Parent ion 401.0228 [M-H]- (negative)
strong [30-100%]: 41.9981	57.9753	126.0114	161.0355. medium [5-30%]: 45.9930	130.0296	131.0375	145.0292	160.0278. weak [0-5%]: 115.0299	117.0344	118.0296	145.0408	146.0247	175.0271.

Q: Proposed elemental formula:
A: C16H11ClN6O3S
Q: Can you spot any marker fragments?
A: 41.9981 = cyanate
Q: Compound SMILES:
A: NC(=S)n1[nH]c(-c2ccc([N+](=O)[O-])cc2)c(N=Nc2cccc(Cl)c2)c1=O
Q: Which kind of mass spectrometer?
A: Orbitrap ID-X
Q: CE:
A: 60% (normalized)
